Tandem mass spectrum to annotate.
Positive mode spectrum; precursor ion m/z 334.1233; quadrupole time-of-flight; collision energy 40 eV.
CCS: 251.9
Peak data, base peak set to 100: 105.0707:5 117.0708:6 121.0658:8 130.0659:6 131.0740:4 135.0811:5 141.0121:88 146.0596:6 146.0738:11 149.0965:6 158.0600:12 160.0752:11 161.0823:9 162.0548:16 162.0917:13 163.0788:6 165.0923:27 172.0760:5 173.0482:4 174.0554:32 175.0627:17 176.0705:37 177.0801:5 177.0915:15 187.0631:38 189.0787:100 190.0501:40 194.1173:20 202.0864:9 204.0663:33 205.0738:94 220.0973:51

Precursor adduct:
[M+H]+
Molecular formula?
C16H19N3O3S
Q: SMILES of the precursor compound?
s1cc(C)nc1NC(=O)N1CCc2cc(OC)c(OC)cc2C1
